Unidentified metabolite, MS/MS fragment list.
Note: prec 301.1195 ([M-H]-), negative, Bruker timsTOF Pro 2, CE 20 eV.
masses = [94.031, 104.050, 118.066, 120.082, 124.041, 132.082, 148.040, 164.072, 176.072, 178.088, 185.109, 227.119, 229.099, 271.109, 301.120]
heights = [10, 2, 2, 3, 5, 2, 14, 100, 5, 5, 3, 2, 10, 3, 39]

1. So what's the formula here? C16H18N2O4
2. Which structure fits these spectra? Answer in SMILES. CCN(Cc1noc2c1COCC2)c1cccc(C(=O)O)c1
3. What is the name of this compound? 3-[ethyl({4H,6H,7H-pyrano[3,4-d][1,2]oxazol-3-yl}methyl)amino]benzoic acid
